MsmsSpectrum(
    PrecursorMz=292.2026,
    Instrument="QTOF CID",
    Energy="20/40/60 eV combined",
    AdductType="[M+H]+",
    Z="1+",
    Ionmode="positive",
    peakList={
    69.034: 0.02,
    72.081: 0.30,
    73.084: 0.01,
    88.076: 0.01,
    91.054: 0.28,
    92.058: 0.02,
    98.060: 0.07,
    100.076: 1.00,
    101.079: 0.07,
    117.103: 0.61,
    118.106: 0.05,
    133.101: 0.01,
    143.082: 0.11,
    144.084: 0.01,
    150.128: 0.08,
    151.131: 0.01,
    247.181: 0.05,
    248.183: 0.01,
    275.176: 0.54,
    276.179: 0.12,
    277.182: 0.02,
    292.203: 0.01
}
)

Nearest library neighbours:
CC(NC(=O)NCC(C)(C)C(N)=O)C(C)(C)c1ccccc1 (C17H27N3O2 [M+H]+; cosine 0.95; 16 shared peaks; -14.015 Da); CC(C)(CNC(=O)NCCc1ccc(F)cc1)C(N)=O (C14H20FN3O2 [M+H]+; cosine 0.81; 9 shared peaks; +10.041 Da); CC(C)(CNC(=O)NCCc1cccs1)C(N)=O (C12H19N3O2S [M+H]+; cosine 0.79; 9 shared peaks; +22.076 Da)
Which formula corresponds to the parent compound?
C16H25N3O2
Key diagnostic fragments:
91.054 = benzyl/tropylium
Resolved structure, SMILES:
c1(CCC(C)NC(=O)NCC(C)(C)C(N)=O)ccccc1
